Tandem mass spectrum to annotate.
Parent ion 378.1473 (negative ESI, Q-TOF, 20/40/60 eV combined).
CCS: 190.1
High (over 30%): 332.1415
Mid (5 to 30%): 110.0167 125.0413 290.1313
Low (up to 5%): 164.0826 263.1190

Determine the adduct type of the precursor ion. [M+HCOO]-
What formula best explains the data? C17H20FN3O3
Which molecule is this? 4-fluoro-3-methoxy-N-[(1S,3R)-3-[(5-methyl-1,3,4-oxadiazol-2-yl)methyl]cyclopentyl]benzamide
Structure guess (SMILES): COc1cc(C(=O)NC2CCC(Cc3nnc(C)o3)C2)ccc1F
